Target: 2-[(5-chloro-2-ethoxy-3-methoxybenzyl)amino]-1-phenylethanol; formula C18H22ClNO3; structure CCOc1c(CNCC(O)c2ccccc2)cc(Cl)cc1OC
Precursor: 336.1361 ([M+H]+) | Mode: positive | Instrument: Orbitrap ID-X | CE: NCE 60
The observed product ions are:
141.0102	100	C7H6ClO+
170.0130	99	C8H7ClO2+
169.0052	43	C8H6ClO2+
108.0569	36
143.0258	28	C7H8ClO+
171.0208	27	C8H8ClO2+
107.0490	24	C7H7O+
105.0698	18	C8H9+
79.0541	18	C6H7+
184.0287	16	C9H9ClO2+
125.0152	16	C7H6Cl+
113.0152	15	C6H6Cl+
